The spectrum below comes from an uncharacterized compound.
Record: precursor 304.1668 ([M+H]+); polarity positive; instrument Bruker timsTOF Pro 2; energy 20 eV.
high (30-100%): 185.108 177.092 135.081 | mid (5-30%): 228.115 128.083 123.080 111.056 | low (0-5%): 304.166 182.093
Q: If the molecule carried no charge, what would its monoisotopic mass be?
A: 303.1583
Q: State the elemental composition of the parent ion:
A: C16H22N3O3+
Q: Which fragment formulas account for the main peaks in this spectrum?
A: 228.115 C13H14N3O+; 177.092 C11H13O2+; 135.081 C9H11O+; 128.083 C5H10N3O+; 123.080 C8H11O+
Q: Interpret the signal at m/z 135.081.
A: C9H11O+
Q: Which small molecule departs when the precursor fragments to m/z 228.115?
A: C3H8O2
Q: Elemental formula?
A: C16H21N3O3
Q: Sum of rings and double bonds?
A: 8
Q: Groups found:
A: amide, benzene ring
Q: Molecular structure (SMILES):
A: Cc1cc(C)cc(OCCC(=O)NC(C)c2nc(C)no2)c1
Q: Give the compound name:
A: 3-(3,5-dimethylphenoxy)-N-[1-(3-methyl-1,2,4-oxadiazol-5-yl)ethyl]propanamide
